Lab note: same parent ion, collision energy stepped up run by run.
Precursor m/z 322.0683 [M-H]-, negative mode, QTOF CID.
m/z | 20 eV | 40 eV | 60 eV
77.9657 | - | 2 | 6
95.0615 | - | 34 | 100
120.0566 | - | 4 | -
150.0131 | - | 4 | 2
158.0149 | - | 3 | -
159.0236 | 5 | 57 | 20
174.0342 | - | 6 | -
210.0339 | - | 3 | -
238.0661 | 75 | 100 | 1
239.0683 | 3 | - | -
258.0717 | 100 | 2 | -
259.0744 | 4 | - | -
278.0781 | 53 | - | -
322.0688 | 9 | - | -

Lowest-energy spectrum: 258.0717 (C10H13FN3O2S-) on top. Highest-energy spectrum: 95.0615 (C5H7N2-) on top.
Molecular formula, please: C11H15F2N3O4S
Inferred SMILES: C1C(C(=O)O)C(F)(F)CCN1S(=O)(=O)c1cnn(CC)c1
